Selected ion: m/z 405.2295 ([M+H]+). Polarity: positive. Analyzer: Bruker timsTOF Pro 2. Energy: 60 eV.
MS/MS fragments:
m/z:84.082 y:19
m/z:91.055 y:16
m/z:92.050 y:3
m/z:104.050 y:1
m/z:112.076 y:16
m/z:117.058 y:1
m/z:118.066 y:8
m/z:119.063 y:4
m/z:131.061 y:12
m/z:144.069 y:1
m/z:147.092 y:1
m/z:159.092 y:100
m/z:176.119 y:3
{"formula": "C24H28N4O2", "groups": "amide, benzene ring, piperidine, imidazole", "smiles": "CCn1c(CNC(=O)C2CCCN(C(=O)Cc3ccccc3)C2)nc2ccccc21"}
